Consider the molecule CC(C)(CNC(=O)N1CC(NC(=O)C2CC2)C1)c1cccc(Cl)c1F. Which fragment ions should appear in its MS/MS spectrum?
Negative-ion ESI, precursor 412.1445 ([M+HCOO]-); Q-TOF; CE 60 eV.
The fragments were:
83.0502:34[C5H7O-] 84.0449:247[C4H6NO-] 94.0280:48[C5H4NO-] 110.0615:999[C6H8NO-] 119.0243:30[C6H3N2O-] 134.0728:22[C7H8N3-] 135.0612:106[C9H8F-] 139.0883:281 144.0801:27[C10H10N-] 164.0265:30 180.0579:582
Collision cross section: 199.7
